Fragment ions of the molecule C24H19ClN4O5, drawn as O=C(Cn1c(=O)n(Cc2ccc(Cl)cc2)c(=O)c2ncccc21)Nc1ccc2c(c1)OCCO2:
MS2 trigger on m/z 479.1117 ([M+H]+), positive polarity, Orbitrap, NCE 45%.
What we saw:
HIGH (over 30%) | 125.0151
MID (5 to 30%) | 204.0404 / 176.0455 / 151.0500 / 107.0603
LOW (up to 5%) | 151.0629
